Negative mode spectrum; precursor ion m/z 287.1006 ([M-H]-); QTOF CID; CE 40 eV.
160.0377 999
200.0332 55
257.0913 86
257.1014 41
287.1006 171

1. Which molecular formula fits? C13H15F3N2O2
2. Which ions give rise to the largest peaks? 257.0913 C12H12F3N2O-, 200.0332 C9H5F3NO-, 160.0377 C7H5F3N-
3. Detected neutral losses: CH2O (formaldehyde) to 257.0913; C4H9NO (morpholine) to 200.0332
4. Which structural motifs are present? amide; tertiary amine; benzene ring; morpholine; trifluoromethyl
5. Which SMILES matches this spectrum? O=C(CN1CCOCC1)Nc1cccc(C(F)(F)F)c1
